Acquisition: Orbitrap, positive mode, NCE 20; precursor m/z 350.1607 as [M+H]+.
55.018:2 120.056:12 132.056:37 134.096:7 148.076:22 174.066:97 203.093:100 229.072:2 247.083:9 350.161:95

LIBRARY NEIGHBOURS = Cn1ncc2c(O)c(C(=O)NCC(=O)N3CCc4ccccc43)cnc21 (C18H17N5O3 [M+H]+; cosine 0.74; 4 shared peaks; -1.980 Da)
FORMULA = C19H19N5O2
FRAGMENTS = 203.093 C10H11N4O+, 174.066 C9H8N3O+, 148.076 C9H10NO+, 132.056 C7H6N3+, 120.056 C6H6N3+
SMILES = Cc1ccc(NC(=O)N2CC(c3nc(-c4cccnc4)no3)C2)cc1C
